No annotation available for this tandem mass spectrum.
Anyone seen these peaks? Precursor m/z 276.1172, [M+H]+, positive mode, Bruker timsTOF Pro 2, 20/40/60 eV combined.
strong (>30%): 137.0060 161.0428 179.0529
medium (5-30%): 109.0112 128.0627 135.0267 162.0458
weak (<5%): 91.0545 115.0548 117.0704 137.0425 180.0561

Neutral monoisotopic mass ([M+H]+): 276.1172 - 1.0073 = 275.1099 Da
Accurate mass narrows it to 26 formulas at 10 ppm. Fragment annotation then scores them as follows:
C11H18FN3O2S -1.6 ppm, 52%
C14H17N3OS +2.5 ppm, 96%
C12H22NO2PS -3.5 ppm, 52%
C7H14FN9S +8.1 ppm, 70%
Selected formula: C14H17N3OS (error +2.5 ppm, RDBE 8).
The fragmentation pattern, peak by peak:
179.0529 C10H11OS+, loss of C4H7N3
161.0428 C10H9S+, loss of C4H9N3O
137.0060 C7H5OS+, loss of C7H13N3
135.0267 C8H7S+, loss of C6H11N3O
109.0112 C6H5S+, loss of C8H13N3O
Substructure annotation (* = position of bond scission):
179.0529 *C(=O)c1ccccc1SC(C)C
137.0060 *Sc1ccccc1C(*)=O
109.0112 *Sc1ccccc1*
The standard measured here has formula C14H17N3OS and structure Cc1cc(NC(=O)c2ccccc2SC(C)C)[nH]n1.
